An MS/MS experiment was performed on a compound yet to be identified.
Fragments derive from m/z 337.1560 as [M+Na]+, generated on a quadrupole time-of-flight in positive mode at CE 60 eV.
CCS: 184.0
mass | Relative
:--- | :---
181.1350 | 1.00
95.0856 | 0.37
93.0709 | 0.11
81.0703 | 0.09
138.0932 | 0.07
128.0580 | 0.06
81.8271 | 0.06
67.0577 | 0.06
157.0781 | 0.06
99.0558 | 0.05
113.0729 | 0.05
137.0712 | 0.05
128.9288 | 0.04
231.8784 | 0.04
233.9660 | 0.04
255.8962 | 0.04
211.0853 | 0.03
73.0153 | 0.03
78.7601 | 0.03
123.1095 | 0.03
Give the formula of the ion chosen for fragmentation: C15H26N2NaO3S+. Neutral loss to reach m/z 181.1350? C5H9NaO2S. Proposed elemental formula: C15H26N2O3S. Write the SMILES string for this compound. O=C(NCCS(=O)(=O)CC1CCC1)N1CC2CCCC2C1.
